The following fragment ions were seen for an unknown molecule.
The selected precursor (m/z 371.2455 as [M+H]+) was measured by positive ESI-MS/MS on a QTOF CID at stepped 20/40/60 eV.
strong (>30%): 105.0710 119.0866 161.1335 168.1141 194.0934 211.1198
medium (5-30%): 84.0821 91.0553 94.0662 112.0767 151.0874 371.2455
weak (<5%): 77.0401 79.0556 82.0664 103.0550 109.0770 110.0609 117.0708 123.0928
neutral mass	370.2369
precursor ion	C21H31N4O2+
fragments	211.1198 C9H15N4O2+, 194.0934 C9H12N3O2+, 168.1141 C8H14N3O+, 161.1335 C12H17+, 105.0710 C8H9+
formula	C21H30N4O2
smiles	Cc1cccc(C(NC(=O)N2CCC(c3nc(C)no3)CC2)C(C)(C)C)c1
